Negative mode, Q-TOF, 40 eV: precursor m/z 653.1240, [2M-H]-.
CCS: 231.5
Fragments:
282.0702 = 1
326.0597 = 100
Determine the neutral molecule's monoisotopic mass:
327.0674
Molecular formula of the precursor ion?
C30H29Cl2F2N2O8-
Major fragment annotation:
326.0597 C15H14ClFNO4-
Peak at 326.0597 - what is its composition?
C15H14ClFNO4-
Formula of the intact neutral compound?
C15H15ClFNO4
Calculate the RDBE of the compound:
8
Which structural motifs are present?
carboxylic acid, amide, benzene ring, morpholine, aryl fluoride, aryl chloride
Enter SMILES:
C1CN(C(=O)C2CC2c2c(F)cccc2Cl)CC(C(=O)O)O1
